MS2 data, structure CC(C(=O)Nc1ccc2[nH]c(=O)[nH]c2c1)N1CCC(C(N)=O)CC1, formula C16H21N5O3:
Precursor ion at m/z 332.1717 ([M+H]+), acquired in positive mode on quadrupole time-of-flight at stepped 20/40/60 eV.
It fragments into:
110.0971 14
112.0763 5
120.0814 2
138.0919 31
155.1186 100
287.1511 3
315.1457 16
332.1723 43
CCS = 185.4
